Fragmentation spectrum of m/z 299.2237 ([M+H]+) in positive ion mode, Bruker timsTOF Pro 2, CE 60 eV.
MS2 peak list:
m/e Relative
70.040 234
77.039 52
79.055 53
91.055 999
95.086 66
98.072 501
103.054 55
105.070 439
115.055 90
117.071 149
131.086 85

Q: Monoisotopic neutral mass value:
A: 298.2157
Q: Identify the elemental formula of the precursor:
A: C18H27N4+
Q: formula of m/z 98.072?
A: C4H8N3+
Q: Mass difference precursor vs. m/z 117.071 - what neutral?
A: C9H18N4
Q: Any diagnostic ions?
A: 77.039 = phenyl
Q: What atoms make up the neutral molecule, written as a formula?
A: C18H26N4
Q: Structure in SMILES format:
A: CCn1cnnc1CNC1CCC(C)(c2ccccc2)CC1
Q: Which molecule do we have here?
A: N-[(4-ethyl-4H-1,2,4-triazol-3-yl)methyl]-4-methyl-4-phenylcyclohexan-1-amine
